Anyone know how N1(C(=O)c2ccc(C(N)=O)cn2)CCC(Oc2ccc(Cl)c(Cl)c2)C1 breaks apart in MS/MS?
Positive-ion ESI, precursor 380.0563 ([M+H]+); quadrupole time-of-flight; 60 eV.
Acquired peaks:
{"mz": [78.0346,93.0453,121.0404,139.0510,149.0358,158.9767], "intensity": [80,3,100,12,4,2], "label": ["C5H4N+","C5H5N2+","C6H5N2O+","","","C7H5Cl2+"]}
Collision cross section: 180.9
